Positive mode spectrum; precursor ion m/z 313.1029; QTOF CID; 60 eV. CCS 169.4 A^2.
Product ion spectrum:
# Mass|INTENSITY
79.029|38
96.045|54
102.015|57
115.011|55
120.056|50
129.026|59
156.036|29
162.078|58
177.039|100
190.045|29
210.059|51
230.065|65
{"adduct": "[M+H]+", "neutral_mass": "312.0946", "candidate_formulas": "C8H17ClN6O5 (+2.3 ppm), C12H11F3N6O (+3.1 ppm), C12H19F2O5P (+5.8 ppm), C12H21ClO7 (-6.3 ppm); 59 CHNOPSFCl formulas within 10 ppm", "formula": "C12H11F3N6O", "smiles": "Cc1cc(NCc2nocc2C)n2nc(C(F)(F)F)nc2n1"}
